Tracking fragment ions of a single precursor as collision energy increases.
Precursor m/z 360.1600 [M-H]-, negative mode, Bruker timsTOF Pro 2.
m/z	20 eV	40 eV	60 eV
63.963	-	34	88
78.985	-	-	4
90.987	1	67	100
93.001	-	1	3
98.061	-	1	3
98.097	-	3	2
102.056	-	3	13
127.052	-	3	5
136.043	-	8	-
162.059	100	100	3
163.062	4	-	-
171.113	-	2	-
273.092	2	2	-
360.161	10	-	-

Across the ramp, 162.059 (C6H12NO2S-) is the base peak at the low end and 90.987 (C2H3O2S-) at the high end.
formula	C15H27N3O5S
smiles	CCC(NC(=O)N1CCS(=O)(=O)CCC1C)C(=O)N1CCOCC1
